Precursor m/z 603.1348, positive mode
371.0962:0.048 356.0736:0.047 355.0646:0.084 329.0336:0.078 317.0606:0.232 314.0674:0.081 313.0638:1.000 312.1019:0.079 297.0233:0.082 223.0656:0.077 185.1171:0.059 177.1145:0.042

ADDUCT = [2M+Na]+
NEUTRAL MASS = 290.0725
FORMULA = C14H14N2O3S
INSTRUMENT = Bruker timsTOF Pro 2
COLLISION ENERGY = 20 eV
CCS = 225.1
